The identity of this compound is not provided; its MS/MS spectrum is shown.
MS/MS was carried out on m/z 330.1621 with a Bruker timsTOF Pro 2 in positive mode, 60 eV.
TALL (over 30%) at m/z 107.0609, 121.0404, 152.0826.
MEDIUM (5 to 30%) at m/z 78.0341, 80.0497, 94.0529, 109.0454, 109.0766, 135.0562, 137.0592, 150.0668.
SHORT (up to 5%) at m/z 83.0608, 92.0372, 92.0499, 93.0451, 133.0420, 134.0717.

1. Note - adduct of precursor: [M+H]+
2. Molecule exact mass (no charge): 329.1540
3. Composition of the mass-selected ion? C18H21FN3O2+
4. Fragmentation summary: 109.0766 C6H9N2+; 107.0609 C6H7N2+; 80.0497 C5H6N+
5. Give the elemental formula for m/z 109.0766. C6H9N2+
6. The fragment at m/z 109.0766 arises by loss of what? C12H12FNO2
7. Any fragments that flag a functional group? 109.0454 = fluorobenzyl
8. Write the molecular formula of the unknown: C18H20FN3O2
9. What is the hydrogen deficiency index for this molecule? 10
10. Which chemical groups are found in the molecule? amide, aniline nitrogen, benzene ring, pyridine, aryl fluoride
11. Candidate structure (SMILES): CNc1ccc(C(=O)NC2(c3ccc(F)cc3)CCOCC2)cn1
